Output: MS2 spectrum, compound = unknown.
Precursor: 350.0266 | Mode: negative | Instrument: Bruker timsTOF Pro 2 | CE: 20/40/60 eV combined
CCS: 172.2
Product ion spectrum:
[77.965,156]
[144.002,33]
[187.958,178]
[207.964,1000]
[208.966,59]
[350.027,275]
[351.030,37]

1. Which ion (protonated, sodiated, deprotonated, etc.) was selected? [M-H]-
2. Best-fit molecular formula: C13H15ClFNO5S
3. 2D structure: O=C(O)C1(CNS(=O)(=O)c2cccc(Cl)c2F)CCOCC1
